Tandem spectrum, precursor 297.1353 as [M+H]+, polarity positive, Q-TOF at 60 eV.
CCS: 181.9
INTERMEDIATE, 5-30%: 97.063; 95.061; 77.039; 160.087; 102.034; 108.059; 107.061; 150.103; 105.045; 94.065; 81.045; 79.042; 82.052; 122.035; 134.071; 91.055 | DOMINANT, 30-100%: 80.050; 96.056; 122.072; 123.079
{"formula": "C16H16N4O2", "smiles": "CC(Oc1ccc(C#N)cc1)C(=O)Nc1cc(C2CC2)n[nH]1"}
